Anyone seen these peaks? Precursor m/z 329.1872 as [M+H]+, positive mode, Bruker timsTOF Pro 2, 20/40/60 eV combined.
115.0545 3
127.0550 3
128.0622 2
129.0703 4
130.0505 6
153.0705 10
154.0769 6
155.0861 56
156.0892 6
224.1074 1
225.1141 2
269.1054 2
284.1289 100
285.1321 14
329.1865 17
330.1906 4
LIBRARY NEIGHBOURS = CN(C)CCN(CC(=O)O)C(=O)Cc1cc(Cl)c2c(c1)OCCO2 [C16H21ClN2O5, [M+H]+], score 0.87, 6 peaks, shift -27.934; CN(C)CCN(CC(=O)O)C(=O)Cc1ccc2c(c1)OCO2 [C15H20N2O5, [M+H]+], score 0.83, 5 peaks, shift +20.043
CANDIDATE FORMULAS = C12H24N8OS (+1.7 ppm), C19H24N2O3 (+3.8 ppm), C14H24F4N2O2 (+7.7 ppm); 37 CHNOPSFCl formulas within 10 ppm
FORMULA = C19H24N2O3
FRAGMENTS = 284.1289 C17H18NO3+, 155.0861 C12H11+, 154.0769 C12H10+, 153.0705 C12H9+, 130.0505 C5H8NO3+, 129.0703 C10H9+, 127.0550 C10H7+
GROUPS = carboxylic acid; amide; tertiary amine; benzene ring
SMILES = CC(C(=O)N(CCN(C)C)CC(=O)O)c1ccc2ccccc2c1
NAME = 2-{N-[2-(dimethylamino)ethyl]-2-(naphthalen-2-yl)propanamido}acetic acid
